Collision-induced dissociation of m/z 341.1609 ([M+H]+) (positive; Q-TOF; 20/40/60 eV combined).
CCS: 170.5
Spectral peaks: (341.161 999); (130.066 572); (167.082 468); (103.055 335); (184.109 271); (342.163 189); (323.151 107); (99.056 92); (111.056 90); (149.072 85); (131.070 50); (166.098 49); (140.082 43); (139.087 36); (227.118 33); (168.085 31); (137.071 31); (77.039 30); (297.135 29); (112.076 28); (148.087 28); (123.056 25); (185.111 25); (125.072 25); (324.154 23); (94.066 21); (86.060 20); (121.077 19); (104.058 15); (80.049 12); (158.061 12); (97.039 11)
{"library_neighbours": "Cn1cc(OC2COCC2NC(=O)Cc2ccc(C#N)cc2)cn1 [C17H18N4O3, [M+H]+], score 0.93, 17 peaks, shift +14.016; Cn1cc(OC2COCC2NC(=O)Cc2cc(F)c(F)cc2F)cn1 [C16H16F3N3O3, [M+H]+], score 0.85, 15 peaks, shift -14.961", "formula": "C18H20N4O3", "rdbe": "11", "smiles": "Cn1cc(OC2COCC2NC(=O)Cc2ccccc2CC#N)cn1"}
